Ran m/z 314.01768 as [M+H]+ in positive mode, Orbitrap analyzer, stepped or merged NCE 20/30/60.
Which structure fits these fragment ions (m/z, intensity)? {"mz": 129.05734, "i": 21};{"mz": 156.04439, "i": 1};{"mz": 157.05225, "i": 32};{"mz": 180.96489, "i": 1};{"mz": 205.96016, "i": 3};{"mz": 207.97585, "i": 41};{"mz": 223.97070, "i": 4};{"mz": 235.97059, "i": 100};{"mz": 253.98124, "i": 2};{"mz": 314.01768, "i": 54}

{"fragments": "235.97059 C10H7BrNO+; 223.97070 C9H7BrNO+; 207.97585 C9H7BrN+; 205.96016 C9H5BrN+; 157.05225 C10H7NO+; 129.05734 C9H7N+", "formula": "C16H12BrNO", "rdbe": "11", "smiles": "O=c1[nH]c2ccc(Br)cc2cc1Cc1ccccc1"}
